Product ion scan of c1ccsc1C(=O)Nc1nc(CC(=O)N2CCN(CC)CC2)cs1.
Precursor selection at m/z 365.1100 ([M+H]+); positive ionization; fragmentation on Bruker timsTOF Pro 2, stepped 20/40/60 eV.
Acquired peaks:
MAJOR, 30-100% | 110.990 [C5H3OS+] 115.123 [C6H15N2+] 250.995 [C10H7N2O2S2+] 365.111 [C16H21N4O2S2+]
MODERATE, 5-30% | 72.081 [C4H10N+] 223.000 [C9H7N2OS2+]
MINOR, 0-5% | 82.995 [C4H3S+] 112.986 113.108 [C6H13N2+] 232.984 [C10H5N2OS2+] 252.991 294.037 [C12H12N3O2S2+] 322.069 [C14H16N3O2S2+]
Collision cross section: 180.2
